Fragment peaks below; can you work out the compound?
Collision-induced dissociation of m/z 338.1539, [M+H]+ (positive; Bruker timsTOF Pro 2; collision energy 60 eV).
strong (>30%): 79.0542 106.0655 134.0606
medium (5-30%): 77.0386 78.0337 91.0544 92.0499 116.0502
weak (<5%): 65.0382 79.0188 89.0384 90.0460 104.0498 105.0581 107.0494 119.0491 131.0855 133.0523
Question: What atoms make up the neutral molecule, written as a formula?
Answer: C16H23N3O3S
Question: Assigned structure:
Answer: NC(=O)c1cccc(CN2CCC(S(=O)(=O)N3CCCC3)C2)c1
